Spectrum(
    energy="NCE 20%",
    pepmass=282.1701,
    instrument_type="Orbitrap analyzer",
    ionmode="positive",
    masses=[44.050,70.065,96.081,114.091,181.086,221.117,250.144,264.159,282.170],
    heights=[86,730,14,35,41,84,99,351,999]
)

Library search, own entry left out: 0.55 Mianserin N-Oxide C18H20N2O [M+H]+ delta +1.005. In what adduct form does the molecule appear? [M+H]+. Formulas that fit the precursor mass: C15H23NO4 (+0.4 ppm), C13H25F2NOS (+1.2 ppm), C8H23N7O2S (-2.0 ppm), C10H24ClN5O2 (+3.5 ppm), C9H24N5O3P (+4.1 ppm); 7 CHNOPSFCl formulas within 5 ppm. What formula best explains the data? C15H23NO4. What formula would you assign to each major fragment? 264.159 C15H22NO3+; 250.144 C14H20NO3+; 221.117 C13H17O3+; 181.086 C10H13O3+; 114.091 C6H12NO+; 70.065 C4H8N+; 44.050 C2H6N+. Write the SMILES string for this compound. COc1cc(OC)c(C2CCN(C)CC2O)c(OC)c1.
